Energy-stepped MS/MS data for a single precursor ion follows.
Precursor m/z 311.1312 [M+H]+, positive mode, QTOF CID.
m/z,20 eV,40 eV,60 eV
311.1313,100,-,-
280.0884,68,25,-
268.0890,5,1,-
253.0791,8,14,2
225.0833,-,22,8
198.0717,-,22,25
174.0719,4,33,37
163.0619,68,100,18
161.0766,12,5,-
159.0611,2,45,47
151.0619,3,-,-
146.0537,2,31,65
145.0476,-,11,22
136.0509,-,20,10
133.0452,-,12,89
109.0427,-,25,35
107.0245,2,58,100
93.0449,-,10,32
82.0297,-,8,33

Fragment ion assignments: 280.0884 C16H11FN3O+, 174.0719 C11H9FN+, 163.0619 C7H7N4O+, 161.0766 C11H10F+, 159.0611 C11H8F+, 146.0537 C10H7F+, 136.0509 C6H6N3O+, 133.0452 C9H6F+
What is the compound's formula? C17H15FN4O
Identify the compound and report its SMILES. Cc1noc2ncnc(N3CC=C(c4ccccc4F)CC3)c12
Which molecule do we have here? 4-(2-fluorophenyl)-1-{3-methyl-[1,2]oxazolo[5,4-d]pyrimidin-4-yl}-1,2,3,6-tetrahydropyridine
